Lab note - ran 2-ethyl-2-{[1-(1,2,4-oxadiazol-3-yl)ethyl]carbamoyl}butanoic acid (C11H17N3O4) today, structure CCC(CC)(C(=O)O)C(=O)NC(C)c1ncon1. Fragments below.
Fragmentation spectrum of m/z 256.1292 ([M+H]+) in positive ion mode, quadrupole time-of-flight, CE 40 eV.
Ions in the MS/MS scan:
│ Mass │ Int. │ assignment │
│ 69.045 │ 4 │ C3H5N2+ │
│ 69.070 │ 15 │ C5H9+ │
│ 73.066 │ 4 │ C4H9O+ │
│ 84.081 │ 4 │ C5H10N+ │
│ 97.040 │ 100 │ C4H5N2O+ │
│ 114.066 │ 11 │ C4H8N3O+ │
│ 115.076 │ 4 │ C6H11O2+ │
│ 140.045 │ 13 │ C5H6N3O2+ │
